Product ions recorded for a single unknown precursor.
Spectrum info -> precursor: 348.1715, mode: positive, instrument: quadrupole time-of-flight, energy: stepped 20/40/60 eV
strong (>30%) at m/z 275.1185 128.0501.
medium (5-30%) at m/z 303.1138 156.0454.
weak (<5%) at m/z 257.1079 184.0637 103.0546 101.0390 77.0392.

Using [M+H]+, the arithmetic 348.1715 - 1.0073 gives 347.1642 Da for M.
52 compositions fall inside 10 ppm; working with C21H21N3O2 (+2.4 ppm; RDBE 13).
So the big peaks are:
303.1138 C19H15N2O2+, loss of dimethylamine or ethylamine (C2H7N)
275.1185 C18H15N2O+, loss of C3H7NO
257.1079 C18H13N2+, loss of C3H9NO2
156.0454 C10H6NO+, loss of C11H16N2O
128.0501 C9H6N+, loss of C12H16N2O2
Cleaved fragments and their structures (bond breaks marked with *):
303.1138 *C(=O)C(Cc1ccccc1)NC(=O)c1nccc2ccccc12
275.1185 *C(Cc1ccccc1)NC(=O)c1nccc2ccccc12
156.0454 *C(=O)c1nccc2ccccc12
128.0501 *c1nccc2ccccc12
The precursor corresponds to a C21H21N3O2 species with structure CN(C)C(=O)C(Cc1ccccc1)NC(=O)c1nccc2ccccc12.
